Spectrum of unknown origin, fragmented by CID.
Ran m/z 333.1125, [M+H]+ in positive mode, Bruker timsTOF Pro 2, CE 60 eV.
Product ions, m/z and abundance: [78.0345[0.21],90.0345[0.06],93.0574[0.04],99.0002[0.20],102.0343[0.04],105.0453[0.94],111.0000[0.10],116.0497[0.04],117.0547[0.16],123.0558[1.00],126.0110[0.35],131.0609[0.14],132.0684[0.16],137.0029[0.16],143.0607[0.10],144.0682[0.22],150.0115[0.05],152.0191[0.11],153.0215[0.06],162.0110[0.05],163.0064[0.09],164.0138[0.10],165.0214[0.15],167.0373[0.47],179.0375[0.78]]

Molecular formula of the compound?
C16H17ClN4O2
Calculate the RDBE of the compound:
10
Which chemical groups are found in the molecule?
alcohol; aniline nitrogen; benzene ring; pyridine; imidazole; aryl chloride
SMILES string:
Cn1c(CNc2ccc(OCCO)nc2)nc2cc(Cl)ccc21
